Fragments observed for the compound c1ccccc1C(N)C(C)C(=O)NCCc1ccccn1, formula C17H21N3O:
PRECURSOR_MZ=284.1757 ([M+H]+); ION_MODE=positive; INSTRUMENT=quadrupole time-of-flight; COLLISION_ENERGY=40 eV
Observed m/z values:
149.0717 225
106.0659 999
78.0348 62
CCS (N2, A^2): 165.2
